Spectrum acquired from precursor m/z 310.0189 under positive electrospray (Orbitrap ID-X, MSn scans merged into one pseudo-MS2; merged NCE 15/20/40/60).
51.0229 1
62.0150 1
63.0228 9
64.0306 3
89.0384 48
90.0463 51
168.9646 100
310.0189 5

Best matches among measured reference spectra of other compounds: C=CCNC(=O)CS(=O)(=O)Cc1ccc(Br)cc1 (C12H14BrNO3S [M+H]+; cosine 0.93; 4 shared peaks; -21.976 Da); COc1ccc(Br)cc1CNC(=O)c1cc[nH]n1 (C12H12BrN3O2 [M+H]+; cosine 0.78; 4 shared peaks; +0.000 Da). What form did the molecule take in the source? [M+H]+. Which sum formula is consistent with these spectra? C12H12BrN3O2. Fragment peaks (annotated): 168.9646 C7H6Br+; 90.0463 C7H6+; 89.0384 C7H5+. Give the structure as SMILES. CCOC(=O)c1cn(Cc2ccc(Br)cc2)nn1. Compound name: ethyl 1-[(4-bromophenyl)methyl]-1H-1,2,3-triazole-4-carboxylate.
